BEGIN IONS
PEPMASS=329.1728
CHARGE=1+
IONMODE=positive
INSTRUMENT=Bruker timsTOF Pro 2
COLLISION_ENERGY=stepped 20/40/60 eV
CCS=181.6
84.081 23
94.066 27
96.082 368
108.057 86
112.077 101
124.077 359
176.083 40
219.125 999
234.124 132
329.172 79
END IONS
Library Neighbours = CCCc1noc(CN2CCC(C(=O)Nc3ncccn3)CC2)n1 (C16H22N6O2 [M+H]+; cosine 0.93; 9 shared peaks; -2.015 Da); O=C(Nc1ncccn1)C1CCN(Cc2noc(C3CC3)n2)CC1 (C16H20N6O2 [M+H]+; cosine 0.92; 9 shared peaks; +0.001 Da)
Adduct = [M+H]+
Formula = C16H20N6O2
Fragments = 234.124 C12H16N3O2+; 219.125 C11H15N4O+; 124.077 C7H10NO+; 112.077 C6H10NO+; 96.082 C6H10N+
Smiles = O=C(Nc1ncccn1)C1CCN(Cc2nc(C3CC3)no2)CC1
